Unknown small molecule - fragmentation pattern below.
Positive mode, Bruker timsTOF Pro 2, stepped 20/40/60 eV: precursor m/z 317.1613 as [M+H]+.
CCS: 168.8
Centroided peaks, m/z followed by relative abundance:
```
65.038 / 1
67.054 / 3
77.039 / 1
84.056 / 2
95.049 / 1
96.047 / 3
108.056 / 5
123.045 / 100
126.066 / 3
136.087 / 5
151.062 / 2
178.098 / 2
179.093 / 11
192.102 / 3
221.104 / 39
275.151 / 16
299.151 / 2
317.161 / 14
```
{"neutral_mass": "316.1535", "neutral_losses": "C2H2O (ketene) to 275.151", "formula": "C16H20N4O3", "rdbe": "9", "smiles": "CC(=O)Nc1ccn(C2CCN(C(=O)c3oc(C)cc3C)C2)n1"}
